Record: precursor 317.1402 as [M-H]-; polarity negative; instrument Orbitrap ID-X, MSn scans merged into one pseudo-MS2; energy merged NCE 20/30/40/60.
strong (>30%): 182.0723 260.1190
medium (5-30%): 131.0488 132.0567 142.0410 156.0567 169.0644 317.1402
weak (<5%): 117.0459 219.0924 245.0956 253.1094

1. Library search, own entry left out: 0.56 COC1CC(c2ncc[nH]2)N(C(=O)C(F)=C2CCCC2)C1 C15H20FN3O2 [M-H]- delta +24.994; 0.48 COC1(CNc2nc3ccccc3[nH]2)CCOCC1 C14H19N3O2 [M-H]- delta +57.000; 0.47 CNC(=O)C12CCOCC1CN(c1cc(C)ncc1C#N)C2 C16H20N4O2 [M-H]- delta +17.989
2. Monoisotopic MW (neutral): 318.1481
3. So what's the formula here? C19H18N4O
4. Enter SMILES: CNC(=O)C1=C(C)Nc2nc3ccccc3n2C1c1ccccc1
